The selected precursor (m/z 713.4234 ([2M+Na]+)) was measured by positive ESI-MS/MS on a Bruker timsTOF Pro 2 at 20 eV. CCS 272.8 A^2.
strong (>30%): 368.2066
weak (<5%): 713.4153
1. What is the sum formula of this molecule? C18H27N5O2
2. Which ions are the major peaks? 368.2066 C18H27N5NaO2+
